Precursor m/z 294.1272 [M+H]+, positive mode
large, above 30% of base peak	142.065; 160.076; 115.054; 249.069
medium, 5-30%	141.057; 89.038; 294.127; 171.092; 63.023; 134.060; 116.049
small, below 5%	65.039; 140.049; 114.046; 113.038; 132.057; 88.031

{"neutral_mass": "293.1198", "candidate_formulas": "C8H18F3N3O5 (+0.2 ppm), C14H19N3O2S (+0.4 ppm), C13H21ClFNO3 (+1.8 ppm), C11H20FN3O3S (-3.5 ppm); 12 CHNOPSFCl formulas within 5 ppm", "formula": "C14H19N3O2S", "precursor_ion": "C14H20N3O2S+", "neutral_losses": "C2H7N (dimethylamine or ethylamine) to 249.069", "groups": "secondary amine; sulfonamide; benzene ring; pyridine", "smiles": "CN(C)S(=O)(=O)CCNCc1cccc2cccnc12", "name": "N,N-dimethyl-2-{[(quinolin-8-yl)methyl]amino}ethane-1-sulfonamide", "instrument": "Orbitrap ID-X, MSn scans merged into one pseudo-MS2", "collision_energy": "stepped or merged NCE 20/30/40/60"}
